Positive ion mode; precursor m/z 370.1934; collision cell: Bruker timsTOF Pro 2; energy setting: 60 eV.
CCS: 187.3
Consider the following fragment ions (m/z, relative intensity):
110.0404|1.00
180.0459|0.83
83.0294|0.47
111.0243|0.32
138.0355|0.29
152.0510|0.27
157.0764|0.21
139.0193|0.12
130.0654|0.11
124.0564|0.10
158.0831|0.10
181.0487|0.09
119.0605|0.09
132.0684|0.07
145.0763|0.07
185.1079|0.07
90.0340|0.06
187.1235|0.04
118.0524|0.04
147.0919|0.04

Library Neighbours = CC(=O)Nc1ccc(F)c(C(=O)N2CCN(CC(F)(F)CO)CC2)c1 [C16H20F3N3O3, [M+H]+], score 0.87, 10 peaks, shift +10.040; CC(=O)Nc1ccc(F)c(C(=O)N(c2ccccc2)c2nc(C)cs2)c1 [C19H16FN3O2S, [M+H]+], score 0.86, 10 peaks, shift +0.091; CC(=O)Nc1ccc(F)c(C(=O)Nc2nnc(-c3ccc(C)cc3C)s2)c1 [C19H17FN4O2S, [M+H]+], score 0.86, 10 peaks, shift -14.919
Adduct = [M+H]+
Formula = C21H24FN3O2
Rdbe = 11
Smiles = CC(=O)Nc1ccc(F)c(C(=O)Nc2ccccc2N2CCCCCC2)c1
